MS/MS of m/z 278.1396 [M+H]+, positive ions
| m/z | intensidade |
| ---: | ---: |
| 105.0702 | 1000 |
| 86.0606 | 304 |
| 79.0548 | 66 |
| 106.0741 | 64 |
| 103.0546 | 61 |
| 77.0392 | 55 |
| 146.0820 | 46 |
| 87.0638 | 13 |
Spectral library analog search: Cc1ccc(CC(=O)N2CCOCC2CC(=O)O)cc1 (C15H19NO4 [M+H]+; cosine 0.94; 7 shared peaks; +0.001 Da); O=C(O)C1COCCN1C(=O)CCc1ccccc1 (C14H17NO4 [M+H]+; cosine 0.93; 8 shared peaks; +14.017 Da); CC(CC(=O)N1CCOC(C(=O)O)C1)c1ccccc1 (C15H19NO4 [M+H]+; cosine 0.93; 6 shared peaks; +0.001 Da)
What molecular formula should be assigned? C15H19NO4
Assign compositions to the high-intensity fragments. 146.0820 C6H12NO3+; 105.0702 C8H9+; 103.0546 C8H7+; 86.0606 C4H8NO+; 79.0548 C6H7+; 77.0392 C6H5+
Compound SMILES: CC(C(=O)N1CCOCC1CC(=O)O)c1ccccc1
Instrument: Bruker timsTOF Pro 2
Collision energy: 40 eV
Collision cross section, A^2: 159.4
